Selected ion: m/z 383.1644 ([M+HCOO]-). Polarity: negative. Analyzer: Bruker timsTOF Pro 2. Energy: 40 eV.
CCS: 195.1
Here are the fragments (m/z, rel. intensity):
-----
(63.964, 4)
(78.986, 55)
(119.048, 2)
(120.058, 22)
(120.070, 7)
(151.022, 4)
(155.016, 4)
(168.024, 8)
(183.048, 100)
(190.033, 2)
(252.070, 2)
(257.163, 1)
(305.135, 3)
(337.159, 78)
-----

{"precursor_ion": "C18H27N2O5S-", "neutral_losses": "CH2O2 (formic acid from the adduct) to 337.159", "formula": "C17H26N2O3S", "groups": "amide; tertiary amine; benzene ring; piperidine", "smiles": "C(CN1CCCCC1)NC(=O)c1ccc(CC)c(S(C)(=O)=O)c1"}
